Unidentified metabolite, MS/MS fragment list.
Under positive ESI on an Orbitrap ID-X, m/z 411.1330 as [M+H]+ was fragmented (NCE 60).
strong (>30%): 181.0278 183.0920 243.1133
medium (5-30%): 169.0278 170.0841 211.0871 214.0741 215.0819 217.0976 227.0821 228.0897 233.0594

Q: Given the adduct [M+H]+, what is the neutral mass? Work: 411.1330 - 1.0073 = 410.1257 Da.
formula_candidates=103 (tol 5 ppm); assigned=C20H19ClN6O2; error=-0.2 ppm; rdbe=14
Given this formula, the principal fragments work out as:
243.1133 C14H15N2O2+, loss of C6H5ClN4
227.0821 C13H11N2O2+, loss of C7H9ClN4
217.0976 C12H13N2O2+, loss of C8H7ClN4
215.0819 C12H11N2O2+, loss of C8H9ClN4
211.0871 C13H11N2O+, loss of C7H9ClN4O
183.0920 C12H11N2+, loss of C8H9ClN4O2
181.0278 C7H6ClN4+, loss of C13H14N2O2
170.0841 C11H10N2+, loss of C9H10ClN4O2
169.0278 C6H6ClN4+, loss of C14H14N2O2
Substructure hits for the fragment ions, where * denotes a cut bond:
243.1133 *CCC(CC*)c1nc2ccc(C(=O)OC)cc2[nH]1
169.0278 *N(*)c1ncnc2[nH]cc(Cl)c12
Match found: C20H19ClN6O2 / COC(=O)c1ccc2nc(C3CCN(c4ncnc5[nH]cc(Cl)c45)CC3)[nH]c2c1
